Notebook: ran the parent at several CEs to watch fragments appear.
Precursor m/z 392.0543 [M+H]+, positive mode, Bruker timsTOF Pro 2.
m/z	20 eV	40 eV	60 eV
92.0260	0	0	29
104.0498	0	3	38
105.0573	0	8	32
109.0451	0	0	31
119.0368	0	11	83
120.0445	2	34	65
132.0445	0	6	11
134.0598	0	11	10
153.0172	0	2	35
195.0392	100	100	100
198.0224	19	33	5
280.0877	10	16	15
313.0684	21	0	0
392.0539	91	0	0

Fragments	313.0684 C16H12FN3OS+, 198.0224 C8H8NO3S+, 195.0392 C9H8FN2S+, 120.0445 C7H6NO+, 119.0368 C7H5NO+, 109.0451 C7H6F+, 104.0498 C7H6N+
Formula	C17H14FN3O3S2
Smiles	CS(=O)(=O)Nc1ccccc1C(=O)Nc1nc(-c2ccccc2F)cs1
